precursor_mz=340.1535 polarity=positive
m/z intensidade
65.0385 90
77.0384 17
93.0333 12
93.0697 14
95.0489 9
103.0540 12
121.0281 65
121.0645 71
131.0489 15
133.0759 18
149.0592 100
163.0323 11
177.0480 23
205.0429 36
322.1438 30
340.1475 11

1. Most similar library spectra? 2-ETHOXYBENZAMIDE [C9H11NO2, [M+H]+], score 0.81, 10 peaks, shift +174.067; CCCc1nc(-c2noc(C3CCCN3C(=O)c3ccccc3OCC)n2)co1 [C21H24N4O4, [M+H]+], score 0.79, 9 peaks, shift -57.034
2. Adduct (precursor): [M+H]+
3. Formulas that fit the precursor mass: C15H30ClNOS2 (+1.4 ppm), C14H30NO2PS2 (+2.0 ppm), C13H18FN7O3 (+2.1 ppm), C20H21NO4 (-2.5 ppm), C13H27ClN3O3P (-4.8 ppm); 26 CHNOPSFCl formulas within 5 ppm
4. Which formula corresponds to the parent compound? C20H21NO4
5. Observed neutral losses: H2O (water) to 322.1438
6. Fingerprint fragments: 77.0384 = phenyl
7. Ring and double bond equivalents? 11
8. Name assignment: N-[2-(1-benzofuran-2-yl)-2-hydroxypropyl]-2-ethoxybenzamide
9. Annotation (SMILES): CCOc1ccccc1C(=O)NCC(C)(O)c1cc2ccccc2o1
10. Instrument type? Orbitrap ID-X, MSn scans merged into one pseudo-MS2
11. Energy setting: NCE 20/30/40/60 merged
